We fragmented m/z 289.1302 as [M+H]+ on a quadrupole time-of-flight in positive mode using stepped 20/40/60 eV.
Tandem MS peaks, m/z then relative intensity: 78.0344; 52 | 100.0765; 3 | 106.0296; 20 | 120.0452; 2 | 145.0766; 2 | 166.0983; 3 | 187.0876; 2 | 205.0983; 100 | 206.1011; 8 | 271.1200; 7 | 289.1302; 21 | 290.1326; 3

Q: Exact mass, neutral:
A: 288.1222
Q: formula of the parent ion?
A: C14H17N4O3+
Q: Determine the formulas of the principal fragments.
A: 205.0983 C11H13N2O2+, 106.0296 C6H4NO+, 78.0344 C5H4N+
Q: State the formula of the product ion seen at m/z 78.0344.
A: C5H4N+
Q: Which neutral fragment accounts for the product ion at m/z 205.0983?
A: C3H4N2O
Q: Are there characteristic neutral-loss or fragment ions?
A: 100.0765 = methylene-morpholinium
Q: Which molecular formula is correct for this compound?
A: C14H16N4O3
Q: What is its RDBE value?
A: 9
Q: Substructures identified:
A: amide, pyridine, morpholine
Q: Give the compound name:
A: (2R,3S)-2-methyl-3-(3-methyl-1,2,4-oxadiazol-5-yl)-4-(pyridine-2-carbonyl)morpholine
Q: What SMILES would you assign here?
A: Cc1noc(C2C(C)OCCN2C(=O)c2ccccn2)n1
